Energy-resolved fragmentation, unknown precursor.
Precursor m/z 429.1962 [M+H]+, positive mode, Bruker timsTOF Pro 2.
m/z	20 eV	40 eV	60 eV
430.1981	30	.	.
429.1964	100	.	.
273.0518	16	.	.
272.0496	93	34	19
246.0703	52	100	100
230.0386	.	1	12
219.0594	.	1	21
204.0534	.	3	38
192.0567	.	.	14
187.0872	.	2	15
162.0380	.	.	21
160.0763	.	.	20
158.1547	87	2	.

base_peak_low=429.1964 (C22H29N4O3S+); base_peak_high=246.0703 (C12H12N3OS+)
1. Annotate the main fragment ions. 246.0703 C12H12N3OS+; 230.0386 C11H8N3OS+; 219.0594 C11H11N2OS+; 158.1547 C9H20NO+
2. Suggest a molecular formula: C22H28N4O3S
3. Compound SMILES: CC(C)(CNC(=O)Nc1nc(-c2ccc3c(c2)CCC(=O)N3)cs1)C1CCOCC1
